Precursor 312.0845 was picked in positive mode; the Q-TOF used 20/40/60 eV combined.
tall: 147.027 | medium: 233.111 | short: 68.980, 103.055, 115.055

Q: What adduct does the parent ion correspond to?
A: [M+H]+
Q: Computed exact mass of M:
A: 311.0762
Q: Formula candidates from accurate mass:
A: C13H17N3O2S2 (+3.2 ppm), C12H19ClFNO3S (+4.5 ppm), C8H18ClN7S2 (+6.0 ppm), C12H13N3O7 (+6.0 ppm); 60 CHNOPSFCl formulas within 10 ppm
Q: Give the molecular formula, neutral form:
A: C13H17N3O2S2
Q: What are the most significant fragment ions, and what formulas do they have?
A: 233.111 C13H17N2S+, 147.027 C9H7S+
Q: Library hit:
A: 4-[(1-benzothiophen-2-yl)methyl]piperazine-1-sulfonamide
Q: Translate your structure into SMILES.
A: NS(=O)(=O)N1CCN(Cc2cc3ccccc3s2)CC1
